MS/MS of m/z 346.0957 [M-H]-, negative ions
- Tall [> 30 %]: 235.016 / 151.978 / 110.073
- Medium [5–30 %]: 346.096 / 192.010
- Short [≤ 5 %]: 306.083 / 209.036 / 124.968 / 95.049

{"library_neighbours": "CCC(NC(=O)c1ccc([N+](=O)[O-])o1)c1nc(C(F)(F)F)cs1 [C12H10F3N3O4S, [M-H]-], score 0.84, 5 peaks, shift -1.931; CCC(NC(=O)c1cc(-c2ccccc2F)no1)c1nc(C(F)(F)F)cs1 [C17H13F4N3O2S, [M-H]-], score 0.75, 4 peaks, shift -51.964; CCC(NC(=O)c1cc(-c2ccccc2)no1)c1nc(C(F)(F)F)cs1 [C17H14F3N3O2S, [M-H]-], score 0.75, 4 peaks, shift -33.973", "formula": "C13H16F3N5OS", "precursor_ion": "C13H15F3N5OS-", "fragments": "235.016 C8H6F3N2OS-, 151.978 C4HF3NS-, 110.073 C5H8N3-", "groups": "urea, pyrazole, thiazole, trifluoromethyl", "smiles": "CCC(NC(=O)Nc1cc(C)nn1C)c1nc(C(F)(F)F)cs1", "instrument": "Bruker timsTOF Pro 2", "collision_energy": "20 eV", "ccs": "182.8"}
